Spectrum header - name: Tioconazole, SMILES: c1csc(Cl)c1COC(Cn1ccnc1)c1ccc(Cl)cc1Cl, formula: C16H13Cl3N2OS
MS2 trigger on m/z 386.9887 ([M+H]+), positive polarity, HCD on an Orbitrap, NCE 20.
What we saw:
130.9716 100 C5H4ClS+
386.9885 91 C16H14Cl3N2OS+
199.0090 14
69.0446 11 C3H5N2+
